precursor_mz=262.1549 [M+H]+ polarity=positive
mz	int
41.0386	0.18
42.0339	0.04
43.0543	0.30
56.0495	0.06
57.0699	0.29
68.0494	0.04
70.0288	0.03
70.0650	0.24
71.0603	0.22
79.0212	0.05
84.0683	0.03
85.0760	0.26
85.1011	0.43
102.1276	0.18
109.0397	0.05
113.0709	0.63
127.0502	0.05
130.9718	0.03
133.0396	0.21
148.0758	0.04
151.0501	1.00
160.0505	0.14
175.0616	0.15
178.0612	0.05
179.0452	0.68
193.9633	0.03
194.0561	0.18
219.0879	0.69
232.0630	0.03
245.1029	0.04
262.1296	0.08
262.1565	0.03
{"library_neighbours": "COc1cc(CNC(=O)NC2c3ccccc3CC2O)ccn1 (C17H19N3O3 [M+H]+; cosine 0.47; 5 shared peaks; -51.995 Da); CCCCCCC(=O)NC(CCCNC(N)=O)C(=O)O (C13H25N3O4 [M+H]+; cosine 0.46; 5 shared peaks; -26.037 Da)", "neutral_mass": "261.1477", "formula": "C14H19N3O2", "fragments": "151.0501 C7H7N2O2+; 85.1011 C6H13+; 43.0543 C3H7+", "instrument": "Orbitrap ID-X", "collision_energy": "NCE 30"}
